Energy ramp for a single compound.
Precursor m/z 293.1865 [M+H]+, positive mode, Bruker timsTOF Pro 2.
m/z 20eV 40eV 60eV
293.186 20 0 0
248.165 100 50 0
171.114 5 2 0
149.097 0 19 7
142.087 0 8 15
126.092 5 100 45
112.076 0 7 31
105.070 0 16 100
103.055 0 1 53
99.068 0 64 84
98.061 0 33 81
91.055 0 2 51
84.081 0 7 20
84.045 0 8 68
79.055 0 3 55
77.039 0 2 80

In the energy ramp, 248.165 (C15H22NO2+) starts as the base peak and 105.070 (C8H9+) ends as it.
{"formula": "C16H24N2O3", "smiles": "Cc1ccc(C)c(OCCN2CCOC(C)C2C(N)=O)c1", "name": "(2R,3S)-4-[2-(2,5-dimethylphenoxy)ethyl]-2-methylmorpholine-3-carboxamide"}
